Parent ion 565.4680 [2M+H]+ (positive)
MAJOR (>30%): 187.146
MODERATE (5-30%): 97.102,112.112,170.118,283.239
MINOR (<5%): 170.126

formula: C16H30N2O2
fragments: 283.239 C16H31N2O2+; 187.146 C9H19N2O2+; 170.118 C9H16NO2+
smiles: CC(N)C1CCCN(C(=O)COC2CCCCC2C)C1
instrument: Bruker timsTOF Pro 2
collision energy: 60 eV
ccs: 247.8
